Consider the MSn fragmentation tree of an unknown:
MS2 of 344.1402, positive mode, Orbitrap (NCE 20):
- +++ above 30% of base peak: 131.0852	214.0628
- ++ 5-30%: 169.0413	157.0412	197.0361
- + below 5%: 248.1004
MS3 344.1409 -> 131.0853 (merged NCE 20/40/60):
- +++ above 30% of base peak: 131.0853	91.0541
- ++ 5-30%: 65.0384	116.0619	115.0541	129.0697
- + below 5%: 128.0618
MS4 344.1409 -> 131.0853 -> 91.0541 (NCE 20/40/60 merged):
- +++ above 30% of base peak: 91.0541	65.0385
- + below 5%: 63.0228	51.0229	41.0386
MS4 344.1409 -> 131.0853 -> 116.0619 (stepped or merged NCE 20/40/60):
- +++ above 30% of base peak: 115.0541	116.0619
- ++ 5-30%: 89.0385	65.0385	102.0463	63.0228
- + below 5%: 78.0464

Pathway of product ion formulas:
C20H23ClNO2+ -(C10H12ClNO2)-> C10H11+ -(C3H4)-> C7H7+
C20H23ClNO2+ -(C10H12ClNO2)-> C10H11+ -(CH3)-> C9H8+
1. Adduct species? [M+H]+
2. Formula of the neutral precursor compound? C20H22ClNO2
3. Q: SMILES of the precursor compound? c12ccccc1CCCC2NC(=O)COc1cc(C)c(Cl)c(C)c1
